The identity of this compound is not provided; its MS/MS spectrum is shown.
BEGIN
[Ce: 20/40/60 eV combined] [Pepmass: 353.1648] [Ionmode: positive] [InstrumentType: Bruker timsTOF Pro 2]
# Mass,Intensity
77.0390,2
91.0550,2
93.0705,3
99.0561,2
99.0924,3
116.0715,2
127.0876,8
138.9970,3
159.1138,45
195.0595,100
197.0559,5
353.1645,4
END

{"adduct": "[M+H]+", "formula": "C16H24N4O3S", "name": "methyl 4-({4H,5H,6H,7H,8H-cyclohepta[d][1,3]thiazol-2-yl}carbamoyl)-1,4-diazepane-1-carboxylate", "smiles": "C1CCN(C(=O)Nc2nc3c(s2)CCCCC3)CCN1C(=O)OC"}
